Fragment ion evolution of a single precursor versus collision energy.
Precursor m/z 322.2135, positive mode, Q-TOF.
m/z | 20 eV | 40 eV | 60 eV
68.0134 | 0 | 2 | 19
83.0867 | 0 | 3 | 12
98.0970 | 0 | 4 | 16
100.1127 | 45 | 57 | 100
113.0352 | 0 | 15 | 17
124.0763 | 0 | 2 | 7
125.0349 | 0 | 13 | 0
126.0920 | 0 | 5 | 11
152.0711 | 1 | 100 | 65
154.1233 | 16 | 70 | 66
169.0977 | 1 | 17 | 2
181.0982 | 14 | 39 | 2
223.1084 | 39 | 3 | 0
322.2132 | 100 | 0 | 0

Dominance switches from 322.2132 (C17H28N3O3+) to 100.1127 (C6H14N+) across the collision energy range.
1. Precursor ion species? [M+H]+
2. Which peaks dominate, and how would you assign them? 223.1084 C11H15N2O3+, 181.0982 C9H13N2O2+, 169.0977 C8H13N2O2+, 154.1233 C9H16NO+, 152.0711 C8H10NO2+, 126.0920 C7H12NO+, 125.0349 C5H5N2O2+, 113.0352 C4H5N2O2+
3. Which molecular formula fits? C17H27N3O3
4. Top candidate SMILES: CCC(C)c1cc(C(=O)NCCC(=O)N2CCCCCC2)on1
